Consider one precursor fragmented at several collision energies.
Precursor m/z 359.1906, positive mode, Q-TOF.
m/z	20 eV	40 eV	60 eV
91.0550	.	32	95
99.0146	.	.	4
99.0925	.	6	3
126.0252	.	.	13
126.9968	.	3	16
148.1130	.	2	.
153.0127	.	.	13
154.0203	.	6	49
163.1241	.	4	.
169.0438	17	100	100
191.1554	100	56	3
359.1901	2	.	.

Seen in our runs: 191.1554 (C12H19N2+) tops the low-energy scan, 169.0438 (C7H9N2OS+) tops the high-energy scan.
adduct	[M+H]+
fragments	191.1554 C12H19N2+; 169.0438 C7H9N2OS+; 154.0203 C6H6N2OS+; 153.0127 C6H5N2OS+; 126.9968 C4H3N2OS+; 126.0252 C5H6N2S+; 91.0550 C7H7+
formula	C19H26N4OS
smiles	CC(C)c1cnc(NC(=O)N2CCCN(Cc3ccccc3)CC2)s1
